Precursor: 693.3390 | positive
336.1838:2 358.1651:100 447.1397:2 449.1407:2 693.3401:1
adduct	[2M+Na]+
neutral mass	335.1746
formula	C19H21N5O
rdbe	12
instrument	Bruker timsTOF Pro 2
collision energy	20/40/60 eV combined
ccs	262.8
